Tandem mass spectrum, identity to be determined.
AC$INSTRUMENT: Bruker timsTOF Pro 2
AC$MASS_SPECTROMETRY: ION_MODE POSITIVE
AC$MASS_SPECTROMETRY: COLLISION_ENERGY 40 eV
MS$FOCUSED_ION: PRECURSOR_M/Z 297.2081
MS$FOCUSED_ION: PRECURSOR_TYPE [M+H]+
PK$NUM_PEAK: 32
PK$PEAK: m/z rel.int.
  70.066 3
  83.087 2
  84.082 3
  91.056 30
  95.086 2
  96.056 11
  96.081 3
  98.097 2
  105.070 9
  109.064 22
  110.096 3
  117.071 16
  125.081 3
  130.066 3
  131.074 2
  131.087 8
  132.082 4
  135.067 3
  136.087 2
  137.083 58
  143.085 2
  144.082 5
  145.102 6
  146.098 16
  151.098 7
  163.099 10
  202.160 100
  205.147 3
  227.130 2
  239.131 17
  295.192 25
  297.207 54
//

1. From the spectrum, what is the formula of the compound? C18H24N4
2. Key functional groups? tertiary amine, aniline nitrogen, benzene ring, piperidine, pyrimidine
3. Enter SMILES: CC1(C)CCN(Cc2nccc(N)n2)CC1c1ccccc1
